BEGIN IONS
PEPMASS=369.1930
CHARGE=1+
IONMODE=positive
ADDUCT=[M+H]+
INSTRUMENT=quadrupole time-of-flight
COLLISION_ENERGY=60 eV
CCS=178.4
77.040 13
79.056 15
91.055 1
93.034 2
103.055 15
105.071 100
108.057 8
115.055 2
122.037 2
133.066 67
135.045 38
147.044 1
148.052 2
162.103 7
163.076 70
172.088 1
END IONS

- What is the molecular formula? C20H24N4O3
- Which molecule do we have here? N-[2-(1,3-dioxaindan-5-yl)propan-2-yl]-1-(pyrimidin-2-yl)piperidine-4-carboxamide
- Structure, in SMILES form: CC(C)(NC(=O)C1CCN(c2ncccn2)CC1)c1ccc2c(c1)OCO2
